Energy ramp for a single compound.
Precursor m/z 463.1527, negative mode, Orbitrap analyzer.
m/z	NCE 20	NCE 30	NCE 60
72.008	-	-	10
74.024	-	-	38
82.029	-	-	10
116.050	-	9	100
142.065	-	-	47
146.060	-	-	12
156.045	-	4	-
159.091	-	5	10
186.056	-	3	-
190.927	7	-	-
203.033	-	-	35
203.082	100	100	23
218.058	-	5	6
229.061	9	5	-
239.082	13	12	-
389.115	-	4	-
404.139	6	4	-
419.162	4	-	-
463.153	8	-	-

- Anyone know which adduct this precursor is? [M-H]-
- Assign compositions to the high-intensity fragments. 203.033 C11H7O4-, 159.091 C10H11N2-, 142.065 C10H8N-, 116.050 C8H6N-, 82.029 C4H4NO-, 74.024 C2H4NO2-, 72.008 C2H2NO2-
- Elemental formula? C25H24N2O7
- Structure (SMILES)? C(C(=O)NC(Cc1c[nH]c2ccccc12)C(=O)O)c1c(C)c2cc(OC)c(OC)cc2oc1=O
